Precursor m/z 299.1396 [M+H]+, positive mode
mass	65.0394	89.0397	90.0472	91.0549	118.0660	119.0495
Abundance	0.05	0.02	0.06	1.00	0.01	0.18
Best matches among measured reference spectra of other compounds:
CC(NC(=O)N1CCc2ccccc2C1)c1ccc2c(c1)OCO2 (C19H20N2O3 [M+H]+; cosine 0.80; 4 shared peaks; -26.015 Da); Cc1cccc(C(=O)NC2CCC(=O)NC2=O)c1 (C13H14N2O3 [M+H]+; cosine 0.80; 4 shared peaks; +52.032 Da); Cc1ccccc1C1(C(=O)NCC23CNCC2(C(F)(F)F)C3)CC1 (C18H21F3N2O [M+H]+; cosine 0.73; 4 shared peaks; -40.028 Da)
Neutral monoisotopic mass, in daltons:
298.1317
Determine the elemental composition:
C17H18N2O3
Which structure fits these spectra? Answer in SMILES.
O=C(c1cccc(COc2ccccc2C(N)=O)c1)N(C)C
Which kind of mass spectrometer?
Bruker timsTOF Pro 2
Energy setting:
60 eV
CCS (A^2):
162.7
